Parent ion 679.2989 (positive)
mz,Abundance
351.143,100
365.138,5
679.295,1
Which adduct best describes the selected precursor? [2M+Na]+
Which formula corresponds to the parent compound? C17H20N4O3
Assigned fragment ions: 351.143 C17H20N4NaO3+
Which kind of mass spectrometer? Bruker timsTOF Pro 2
Collision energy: 20/40/60 eV combined
Collision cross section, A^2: 251.7
